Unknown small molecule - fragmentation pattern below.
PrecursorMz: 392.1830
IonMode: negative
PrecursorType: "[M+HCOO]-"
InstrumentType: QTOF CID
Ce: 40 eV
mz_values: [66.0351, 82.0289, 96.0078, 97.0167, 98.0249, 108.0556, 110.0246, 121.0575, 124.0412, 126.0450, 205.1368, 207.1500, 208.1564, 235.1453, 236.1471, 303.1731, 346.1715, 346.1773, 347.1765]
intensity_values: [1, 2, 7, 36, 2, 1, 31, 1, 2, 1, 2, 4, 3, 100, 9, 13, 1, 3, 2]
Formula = C18H25N3O4
Smiles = NC(=O)c1ccc(C(=O)NCC2(O)CN(CC3CCC4CC4C3)C2)o1
